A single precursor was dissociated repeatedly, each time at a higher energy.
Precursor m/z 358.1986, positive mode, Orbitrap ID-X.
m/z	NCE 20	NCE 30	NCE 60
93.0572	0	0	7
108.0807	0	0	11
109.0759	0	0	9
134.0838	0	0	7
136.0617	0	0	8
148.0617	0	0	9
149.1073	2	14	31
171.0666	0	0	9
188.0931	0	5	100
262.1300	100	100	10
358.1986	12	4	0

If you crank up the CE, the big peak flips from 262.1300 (C12H16N5O2+) to 188.0931 (C9H10N5+).
1. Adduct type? [M+H]+
2. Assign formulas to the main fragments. 262.1300 C12H16N5O2+, 188.0931 C9H10N5+, 149.1073 C9H13N2+, 108.0807 C7H10N+
3. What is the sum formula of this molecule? C17H23N7O2
4. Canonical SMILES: Cc1n[nH]c(C)c1C1CCCN1c1ncnc2c1ncn2C(CO)CO
